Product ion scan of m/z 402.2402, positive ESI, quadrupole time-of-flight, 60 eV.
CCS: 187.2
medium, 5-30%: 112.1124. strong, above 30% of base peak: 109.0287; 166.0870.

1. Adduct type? [M+H]+
2. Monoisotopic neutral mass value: 401.2315
3. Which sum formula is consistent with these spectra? C22H31N3O4
4. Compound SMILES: c1(C)occc1C(=O)N(C)CCN(CCN1CCCCC1)C(=O)c1ccoc1C
5. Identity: 2-methyl-N-{2-[N-methyl-1-(2-methylfuran-3-yl)formamido]ethyl}-N-[2-(piperidin-1-yl)ethyl]furan-3-carboxamide
